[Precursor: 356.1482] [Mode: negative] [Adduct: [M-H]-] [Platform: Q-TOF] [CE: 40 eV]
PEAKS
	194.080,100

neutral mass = 357.1552
formula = C18H22F3NO3
rdbe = 7
smiles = N(CC(C)(C(=O)O)c1ccccc1)C(=O)C1CCCC(C(F)(F)F)C1
name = 2-methyl-2-phenyl-3-{[3-(trifluoromethyl)cyclohexyl]formamido}propanoic acid
